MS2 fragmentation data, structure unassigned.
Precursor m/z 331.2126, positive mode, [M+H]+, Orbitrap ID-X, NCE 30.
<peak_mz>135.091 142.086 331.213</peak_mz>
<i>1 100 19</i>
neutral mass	330.2056
precursor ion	C18H27N4O2+
fragments	142.086 C7H12NO2+
formula	C18H26N4O2
rdbe	8
groups	lactam, tertiary amine, pyridine, pyrrolidine
smiles	n1ccccc1N1CC2CCN(CCN3CCOCCC3=O)C2C1
name	4-{2-[5-(pyridin-2-yl)-octahydropyrrolo[2,3-c]pyrrol-1-yl]ethyl}-1,4-oxazepan-5-one
